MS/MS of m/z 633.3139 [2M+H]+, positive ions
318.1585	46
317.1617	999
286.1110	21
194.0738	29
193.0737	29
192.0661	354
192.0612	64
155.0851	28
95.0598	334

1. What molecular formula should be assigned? C16H20N4O3
2. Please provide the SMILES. CN(Cc1cnn(C)c1)C(=O)C1CCCN1C(=O)c1ccco1
3. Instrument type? Bruker timsTOF Pro 2
4. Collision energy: 20 eV
5. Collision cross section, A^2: 242.8
